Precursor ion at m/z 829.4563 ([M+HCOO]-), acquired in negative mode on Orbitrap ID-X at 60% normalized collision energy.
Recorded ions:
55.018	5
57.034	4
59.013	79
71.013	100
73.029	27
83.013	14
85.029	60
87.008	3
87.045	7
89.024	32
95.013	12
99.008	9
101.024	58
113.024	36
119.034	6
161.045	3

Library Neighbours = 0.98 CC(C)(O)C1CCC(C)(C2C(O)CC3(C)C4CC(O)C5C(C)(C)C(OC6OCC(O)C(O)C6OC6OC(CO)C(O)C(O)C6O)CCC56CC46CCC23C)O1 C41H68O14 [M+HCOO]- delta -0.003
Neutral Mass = 784.4609
Formula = C41H68O14
Fragments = 85.029 C4H5O2-; 71.013 C3H3O2-; 59.013 C2H3O2-
Class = Lipids and lipid-like molecules / Steroids and steroid derivatives
Name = Isoastragaloside IV
Smiles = CC(C)(OC1OC(CO)C(O)C(O)C1O)C1CCC(C)(C2C(O)CC3(C)C4CC(O)C5C(C)(C)C(OC6OCC(O)C(O)C6O)CCC56CC46CCC23C)O1
Main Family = Fabaceae
